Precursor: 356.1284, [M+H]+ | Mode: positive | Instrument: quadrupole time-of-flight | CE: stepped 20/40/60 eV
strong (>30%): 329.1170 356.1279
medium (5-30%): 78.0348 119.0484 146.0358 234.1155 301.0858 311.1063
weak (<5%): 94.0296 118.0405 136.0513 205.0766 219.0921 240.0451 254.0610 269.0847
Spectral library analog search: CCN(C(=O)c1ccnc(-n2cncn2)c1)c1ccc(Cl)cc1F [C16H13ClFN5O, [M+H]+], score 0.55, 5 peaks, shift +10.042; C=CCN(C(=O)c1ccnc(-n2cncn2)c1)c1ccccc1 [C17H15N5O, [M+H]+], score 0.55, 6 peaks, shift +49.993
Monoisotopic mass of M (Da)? 355.1200
Formulas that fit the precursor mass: C11H17F4N7S (+2.5 ppm), C18H18ClN5O (+3.2 ppm), C11H21N3O10 (-4.4 ppm), C10H22ClN7O3S (+5.0 ppm), C19H13N7O (+8.4 ppm); 79 CHNOPSFCl formulas within 10 ppm
Which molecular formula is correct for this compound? C18H18ClN5O
Major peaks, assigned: 269.0847 C16H14ClN2+; 234.1155 C16H14N2+; 78.0348 C5H4N+
Write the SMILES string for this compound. CCc1ccc(Cl)c(CC)c1NC(=O)c1ccnc(-n2cncn2)c1
Any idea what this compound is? N-(3-chloro-2,6-diethylphenyl)-2-(1H-1,2,4-triazol-1-yl)pyridine-4-carboxamide
